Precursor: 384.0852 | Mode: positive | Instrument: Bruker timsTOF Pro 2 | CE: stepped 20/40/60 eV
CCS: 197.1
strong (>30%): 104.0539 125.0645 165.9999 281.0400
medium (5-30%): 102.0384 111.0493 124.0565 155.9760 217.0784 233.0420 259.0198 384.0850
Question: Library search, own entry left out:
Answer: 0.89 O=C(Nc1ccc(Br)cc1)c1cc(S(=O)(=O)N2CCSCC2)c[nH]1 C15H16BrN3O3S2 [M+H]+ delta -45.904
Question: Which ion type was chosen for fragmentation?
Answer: [M+H]+
Question: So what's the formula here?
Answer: C16H18FN3O3S2
Question: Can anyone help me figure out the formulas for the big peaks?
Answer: 281.0400 C12H10FN2O3S+, 165.9999 C4H8NO2S2+, 104.0539 C4H10NS+
Question: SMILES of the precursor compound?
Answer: Fc1ccc(C)c(NC(=O)c2cc(S(=O)(=O)N3CCSCC3)c[nH]2)c1
